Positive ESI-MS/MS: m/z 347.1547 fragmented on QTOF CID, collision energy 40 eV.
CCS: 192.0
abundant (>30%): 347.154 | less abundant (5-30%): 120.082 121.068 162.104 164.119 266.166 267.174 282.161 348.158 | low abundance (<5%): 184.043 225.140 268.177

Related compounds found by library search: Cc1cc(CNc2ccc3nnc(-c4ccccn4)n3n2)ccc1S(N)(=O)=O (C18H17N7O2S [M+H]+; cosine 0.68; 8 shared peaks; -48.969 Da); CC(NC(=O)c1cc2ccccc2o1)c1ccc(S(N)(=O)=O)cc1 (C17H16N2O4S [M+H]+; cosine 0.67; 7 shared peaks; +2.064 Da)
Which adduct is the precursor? [M+H]+
Molecular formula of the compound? C17H22N4O2S
Neutral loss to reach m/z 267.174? H2NO2S
Compound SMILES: c1cc(S(N)(=O)=O)c(C)cc1CNc1nc(C)nc2c1CCCC2
